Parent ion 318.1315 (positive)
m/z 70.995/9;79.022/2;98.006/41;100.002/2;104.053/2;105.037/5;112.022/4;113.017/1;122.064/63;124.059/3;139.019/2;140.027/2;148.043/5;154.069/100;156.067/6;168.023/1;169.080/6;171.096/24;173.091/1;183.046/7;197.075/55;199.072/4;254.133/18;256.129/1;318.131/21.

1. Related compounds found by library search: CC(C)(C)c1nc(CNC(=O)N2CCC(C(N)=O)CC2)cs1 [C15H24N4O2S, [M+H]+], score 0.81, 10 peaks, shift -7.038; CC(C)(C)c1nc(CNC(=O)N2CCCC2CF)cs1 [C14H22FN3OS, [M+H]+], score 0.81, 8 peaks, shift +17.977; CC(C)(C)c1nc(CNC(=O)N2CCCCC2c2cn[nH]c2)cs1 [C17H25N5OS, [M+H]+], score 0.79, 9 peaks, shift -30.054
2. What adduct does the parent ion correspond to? [M+H]+
3. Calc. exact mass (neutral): 317.1232
4. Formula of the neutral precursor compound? C13H23N3O2S2
5. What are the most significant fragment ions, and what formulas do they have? 254.133 C12H20N3OS+; 197.075 C9H13N2OS+; 171.096 C8H15N2S+; 169.080 C8H13N2S+; 154.069 C8H12NS+; 122.064 C4H12NOS+; 98.006 C4H4NS+; 70.995 C3H3S+
6. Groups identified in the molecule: urea; thiazole
7. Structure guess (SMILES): CC(CS(C)=O)NC(=O)NCc1csc(C(C)(C)C)n1
8. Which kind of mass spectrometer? Bruker timsTOF Pro 2
9. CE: 20/40/60 eV combined
10. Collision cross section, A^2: 172.7
